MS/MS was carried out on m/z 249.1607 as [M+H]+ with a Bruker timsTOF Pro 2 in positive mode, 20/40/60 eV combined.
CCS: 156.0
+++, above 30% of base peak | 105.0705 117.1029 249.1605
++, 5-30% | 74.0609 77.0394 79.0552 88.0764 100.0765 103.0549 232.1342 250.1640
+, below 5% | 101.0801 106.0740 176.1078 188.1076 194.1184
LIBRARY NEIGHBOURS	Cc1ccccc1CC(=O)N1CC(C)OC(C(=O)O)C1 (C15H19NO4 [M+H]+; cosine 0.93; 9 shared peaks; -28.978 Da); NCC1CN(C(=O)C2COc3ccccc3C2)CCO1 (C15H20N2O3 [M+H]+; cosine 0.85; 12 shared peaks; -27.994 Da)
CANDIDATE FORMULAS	C12H25O3P (-2.9 ppm), C14H20N2O2 (+3.8 ppm), C9H21ClN6 (+7.3 ppm); 7 CHNOPSFCl formulas within 10 ppm
FORMULA	C14H20N2O2
NEUTRAL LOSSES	H3N (ammonia) to 232.1342
SMILES	c1ccc(CC(=O)N2CCOC(CN)C2)cc1C
